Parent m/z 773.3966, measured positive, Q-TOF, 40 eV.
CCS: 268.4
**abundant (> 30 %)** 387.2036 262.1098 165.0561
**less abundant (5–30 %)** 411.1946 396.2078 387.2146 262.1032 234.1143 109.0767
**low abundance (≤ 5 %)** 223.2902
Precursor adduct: [2M+H]+
From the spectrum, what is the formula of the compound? C20H26N4O4
Report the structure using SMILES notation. COc1ccc(C(=O)N2CCCC2C(=O)NCc2cc(C)nn2C)c(OC)c1
Best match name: 1-(2,4-dimethoxybenzoyl)-N-[(1,3-dimethyl-1H-pyrazol-5-yl)methyl]pyrrolidine-2-carboxamide
